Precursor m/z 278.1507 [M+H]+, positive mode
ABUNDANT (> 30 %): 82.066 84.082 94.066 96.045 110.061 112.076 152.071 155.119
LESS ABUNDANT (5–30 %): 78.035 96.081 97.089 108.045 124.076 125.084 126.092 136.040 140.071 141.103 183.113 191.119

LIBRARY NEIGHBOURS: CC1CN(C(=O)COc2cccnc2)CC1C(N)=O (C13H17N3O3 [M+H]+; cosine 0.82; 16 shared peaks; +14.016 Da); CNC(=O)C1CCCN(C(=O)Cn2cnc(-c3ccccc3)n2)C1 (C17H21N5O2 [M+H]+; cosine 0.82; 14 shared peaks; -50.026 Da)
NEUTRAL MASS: 277.1426
CANDIDATE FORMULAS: C14H19N3O3 (+2.8 ppm), C12H21F2N3S (+3.6 ppm), C9H20ClN7O (+5.9 ppm), C14H19F4N (-7.0 ppm); 12 CHNOPSFCl formulas within 10 ppm
FORMULA: C14H19N3O3
SMILES: CNC(=O)C1CCCN(C(=O)COc2cccnc2)C1
INSTRUMENT: Bruker timsTOF Pro 2
COLLISION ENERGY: 40 eV
CCS: 162.1
